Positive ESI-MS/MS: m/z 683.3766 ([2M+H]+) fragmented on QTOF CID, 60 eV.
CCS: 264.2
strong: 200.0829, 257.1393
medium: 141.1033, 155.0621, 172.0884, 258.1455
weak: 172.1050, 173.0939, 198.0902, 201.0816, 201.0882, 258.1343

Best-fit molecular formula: C18H23N5O2
Propose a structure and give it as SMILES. c1(Nc2cnn(C)c2)cccc(C(=O)N2CCN(C)C(=O)C2(C)C)c1
